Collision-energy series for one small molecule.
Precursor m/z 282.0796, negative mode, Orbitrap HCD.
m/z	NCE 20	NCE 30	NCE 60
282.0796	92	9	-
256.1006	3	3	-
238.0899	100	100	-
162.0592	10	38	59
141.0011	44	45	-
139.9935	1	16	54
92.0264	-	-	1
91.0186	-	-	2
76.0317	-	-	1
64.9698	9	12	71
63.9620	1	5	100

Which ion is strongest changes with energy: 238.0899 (C12H16NO2S-) at the low end, 63.9620 (O2S-) at the high end.
{"adduct": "[M-H]-", "fragments": "238.0899 C12H16NO2S-, 162.0592 C6H12NO2S-, 141.0011 C6H5O2S-, 139.9935 C6H4O2S-, 64.9698 HO2S-, 63.9620 O2S-", "formula": "C13H17NO4S", "smiles": "CC1CCN(S(=O)(=O)c2ccc(C(=O)O)cc2)CC1"}
